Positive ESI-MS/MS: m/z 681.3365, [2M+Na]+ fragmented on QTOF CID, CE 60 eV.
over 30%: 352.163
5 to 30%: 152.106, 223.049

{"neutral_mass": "329.1739", "formula": "C18H23N3O3", "rdbe": "9", "smiles": "N(Cc1coc(-c2ccccc2)n1)C(=O)N1CCC(COCC)C1"}
